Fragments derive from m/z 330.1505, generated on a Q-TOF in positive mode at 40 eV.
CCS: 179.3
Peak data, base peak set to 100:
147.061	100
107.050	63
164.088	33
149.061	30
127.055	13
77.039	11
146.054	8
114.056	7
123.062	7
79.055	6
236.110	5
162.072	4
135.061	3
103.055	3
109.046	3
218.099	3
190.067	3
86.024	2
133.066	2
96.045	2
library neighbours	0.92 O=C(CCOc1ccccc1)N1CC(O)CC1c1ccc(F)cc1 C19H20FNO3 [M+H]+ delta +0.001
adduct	[M+H]+
formula	C19H20FNO3
smiles	O=C(CCOc1ccccc1)N1CC(O)CC1c1cccc(F)c1
